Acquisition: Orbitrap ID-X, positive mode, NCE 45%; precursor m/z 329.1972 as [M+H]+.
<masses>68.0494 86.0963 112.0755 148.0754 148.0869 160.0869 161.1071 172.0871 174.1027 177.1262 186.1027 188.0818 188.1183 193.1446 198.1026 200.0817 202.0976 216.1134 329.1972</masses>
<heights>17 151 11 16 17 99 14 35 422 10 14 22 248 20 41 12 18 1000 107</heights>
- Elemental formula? C18H24N4O2
- Please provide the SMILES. Cc1cc(C)c(C#N)c(N2CCOC(C(=O)N3CCCCC3)C2)n1
